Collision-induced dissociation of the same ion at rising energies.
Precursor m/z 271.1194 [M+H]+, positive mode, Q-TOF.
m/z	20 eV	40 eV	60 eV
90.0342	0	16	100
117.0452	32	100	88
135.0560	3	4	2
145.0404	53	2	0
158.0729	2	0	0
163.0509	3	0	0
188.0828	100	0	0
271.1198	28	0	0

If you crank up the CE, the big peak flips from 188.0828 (C10H10N3O+) to 90.0342 (C6H4N+).
Fragments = 188.0828 C10H10N3O+; 145.0404 C8H5N2O+; 117.0452 C7H5N2+; 90.0342 C6H4N+
Formula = C14H14N4O2
Smiles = c1(C)nc(C(=O)N(C)Cc2cc(C)on2)ccc1C#N
